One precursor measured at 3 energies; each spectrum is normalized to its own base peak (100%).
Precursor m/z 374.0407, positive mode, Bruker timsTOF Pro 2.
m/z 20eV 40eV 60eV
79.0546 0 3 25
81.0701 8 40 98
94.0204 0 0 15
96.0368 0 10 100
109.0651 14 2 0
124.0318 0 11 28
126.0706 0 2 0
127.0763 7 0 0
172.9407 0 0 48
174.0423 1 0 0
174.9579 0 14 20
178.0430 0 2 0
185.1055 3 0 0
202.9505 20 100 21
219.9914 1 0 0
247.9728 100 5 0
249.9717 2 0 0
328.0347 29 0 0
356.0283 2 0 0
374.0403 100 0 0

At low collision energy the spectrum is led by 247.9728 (C8H8BrFNO2+); at high energy, 96.0368 (C6H5F+) takes over.
Q: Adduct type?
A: [M+H]+
Q: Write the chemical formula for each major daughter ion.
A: 328.0347 C14H16BrFNO2+, 247.9728 C8H8BrFNO2+, 202.9505 C7H5BrFO+, 174.9579 C6H5BrF+, 172.9407 C6H3BrF+, 124.0318 C7H5FO+, 109.0651 C7H9O+, 96.0368 C6H5F+
Q: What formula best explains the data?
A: C15H17BrFNO4
Q: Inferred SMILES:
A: O=C(COc1ccc(Br)cc1F)NC1CCC(C(=O)O)CC1
